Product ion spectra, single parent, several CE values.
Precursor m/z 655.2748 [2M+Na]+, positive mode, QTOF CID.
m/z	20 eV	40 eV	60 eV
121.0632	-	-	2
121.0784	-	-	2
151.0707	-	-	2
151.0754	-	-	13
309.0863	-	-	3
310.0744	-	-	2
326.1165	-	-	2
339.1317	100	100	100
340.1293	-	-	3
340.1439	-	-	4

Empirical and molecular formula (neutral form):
C17H20N2O4
What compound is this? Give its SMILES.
c1(CN(C(=O)c2cc(C)no2)C2CC2)cc(OC)ccc1OC
Assigned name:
N-cyclopropyl-N-[(2,5-dimethoxyphenyl)methyl]-3-methyl-1,2-oxazole-5-carboxamide
